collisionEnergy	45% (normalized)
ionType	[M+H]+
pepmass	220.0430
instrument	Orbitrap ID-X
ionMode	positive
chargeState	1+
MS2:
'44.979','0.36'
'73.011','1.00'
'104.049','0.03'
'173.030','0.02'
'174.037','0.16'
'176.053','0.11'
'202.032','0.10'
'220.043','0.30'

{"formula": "C11H9NO2S", "smiles": "Cc1cnc(-c2cccc(C(=O)O)c2)s1"}
